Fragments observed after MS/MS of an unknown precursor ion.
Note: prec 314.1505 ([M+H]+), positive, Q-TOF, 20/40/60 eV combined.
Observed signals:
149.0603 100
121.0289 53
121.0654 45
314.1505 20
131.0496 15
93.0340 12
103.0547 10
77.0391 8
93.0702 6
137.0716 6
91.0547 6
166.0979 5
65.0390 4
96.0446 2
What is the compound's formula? C17H19N3O3
SMILES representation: CCOc1ccccc1C(=O)N1CCc2c(ncn(C)c2=O)C1
